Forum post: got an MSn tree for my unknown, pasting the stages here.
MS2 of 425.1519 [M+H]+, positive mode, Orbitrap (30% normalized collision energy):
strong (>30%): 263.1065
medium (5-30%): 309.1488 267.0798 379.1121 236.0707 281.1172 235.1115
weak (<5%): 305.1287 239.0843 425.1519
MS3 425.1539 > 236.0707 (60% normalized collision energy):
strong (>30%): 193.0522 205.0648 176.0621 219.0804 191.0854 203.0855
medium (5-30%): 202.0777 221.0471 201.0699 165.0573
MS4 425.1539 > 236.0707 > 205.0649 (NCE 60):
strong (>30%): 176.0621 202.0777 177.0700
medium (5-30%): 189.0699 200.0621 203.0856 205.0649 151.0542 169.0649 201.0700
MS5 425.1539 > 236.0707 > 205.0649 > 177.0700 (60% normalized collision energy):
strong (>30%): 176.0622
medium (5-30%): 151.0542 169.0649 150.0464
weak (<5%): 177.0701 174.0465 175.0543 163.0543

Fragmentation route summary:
C23H25N2O4S+ -(C8H15NO2S)-> C15H10NO2+ -(HNO)-> C15H9O+ -(CO)-> C14H9+
- What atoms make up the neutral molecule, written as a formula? C23H24N2O4S
- Structural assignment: CCCC1=C(C(=O)OCC)C(c2c(OC)ccc3ccccc23)N2C(=O)CSC2=N1
- Name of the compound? ETHYL 5-(2-METHOXYNAPHTHALEN-1-YL)-3-OXO-7-PROPYL-2H,3H,5H-[1,3]THIAZOLO[3,2-A]PYRIMIDINE-6-CARBOXYLATE
